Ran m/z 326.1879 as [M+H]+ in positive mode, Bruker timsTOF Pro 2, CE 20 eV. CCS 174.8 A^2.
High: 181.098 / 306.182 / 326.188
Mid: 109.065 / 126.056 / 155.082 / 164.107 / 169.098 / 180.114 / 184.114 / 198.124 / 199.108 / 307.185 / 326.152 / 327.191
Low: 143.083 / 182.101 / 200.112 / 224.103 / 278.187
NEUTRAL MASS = 325.1802
FORMULA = C16H24FN3O3
FRAGMENTS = 306.182 C16H24N3O3+, 198.124 C9H16N3O2+, 184.114 C10H15FNO+, 181.098 C9H13N2O2+, 169.098 C8H13N2O2+, 164.107 C10H14NO+, 143.083 C6H11N2O2+, 109.065 C7H9O+
GROUPS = amide; lactam
SMILES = N1(C(=O)C2(F)CCCCC2)CC(N2CC(C(=O)NC)CC2=O)C1
NAME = 1-[1-(1-fluorocyclohexanecarbonyl)azetidin-3-yl]-N-methyl-5-oxopyrrolidine-3-carboxamide
